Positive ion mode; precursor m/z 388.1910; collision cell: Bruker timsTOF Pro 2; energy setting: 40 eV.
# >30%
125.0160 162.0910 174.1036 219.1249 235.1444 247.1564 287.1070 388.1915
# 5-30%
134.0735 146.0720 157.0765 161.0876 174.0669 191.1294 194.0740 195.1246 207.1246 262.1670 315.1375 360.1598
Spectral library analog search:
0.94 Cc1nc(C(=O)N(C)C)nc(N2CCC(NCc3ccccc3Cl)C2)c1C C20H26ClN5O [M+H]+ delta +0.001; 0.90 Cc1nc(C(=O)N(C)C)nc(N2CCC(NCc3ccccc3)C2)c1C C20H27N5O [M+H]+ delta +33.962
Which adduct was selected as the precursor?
[M+H]+
Candidate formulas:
C17H26F5NO3 (+1.1 ppm), C20H26ClN5O (+2.9 ppm), C16H30N5O2PS (-5.3 ppm), C13H25N9O3S (+9.3 ppm), C20H31ClFNOS (+9.9 ppm); 76 CHNOPSFCl formulas within 10 ppm
What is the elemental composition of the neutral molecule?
C20H26ClN5O
Major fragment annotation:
315.1375 C17H20ClN4+; 287.1070 C15H16ClN4+; 219.1249 C11H15N4O+; 207.1246 C10H15N4O+; 125.0160 C7H6Cl+
Functional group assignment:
amide; secondary amine; benzene ring; pyrrolidine; pyrimidine; aryl chloride
Deduced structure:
Cc1nc(C(=O)N(C)C)nc(N2CCC(NCc3cccc(Cl)c3)C2)c1C
Name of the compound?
4-[(3R)-3-{[(3-chlorophenyl)methyl]amino}pyrrolidin-1-yl]-N,N,5,6-tetramethylpyrimidine-2-carboxamide
